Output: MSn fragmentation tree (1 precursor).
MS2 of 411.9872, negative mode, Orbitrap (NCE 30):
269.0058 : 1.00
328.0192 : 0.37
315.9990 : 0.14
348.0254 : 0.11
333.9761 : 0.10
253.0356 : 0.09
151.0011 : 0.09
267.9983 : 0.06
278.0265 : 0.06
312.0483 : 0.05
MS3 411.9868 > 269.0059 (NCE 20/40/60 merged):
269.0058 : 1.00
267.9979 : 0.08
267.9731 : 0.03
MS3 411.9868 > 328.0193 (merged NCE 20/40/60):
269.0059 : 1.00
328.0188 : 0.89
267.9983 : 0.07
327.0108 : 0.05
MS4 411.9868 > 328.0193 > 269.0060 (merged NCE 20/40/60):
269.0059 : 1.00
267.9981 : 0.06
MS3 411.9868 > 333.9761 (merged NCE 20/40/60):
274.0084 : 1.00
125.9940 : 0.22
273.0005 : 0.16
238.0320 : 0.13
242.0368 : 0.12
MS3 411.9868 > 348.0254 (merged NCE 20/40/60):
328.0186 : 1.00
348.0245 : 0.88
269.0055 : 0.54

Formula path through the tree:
C17H12ClFNO4S2- -(C2H3FO2)-> C15H9ClNO2S2-
Adduct: [M-H]-
Formula: C17H13ClFNO4S2
Smiles: COC(=O)c1sc2cccc(F)c2c1S(=O)(=O)Nc1ccc(C)c(Cl)c1
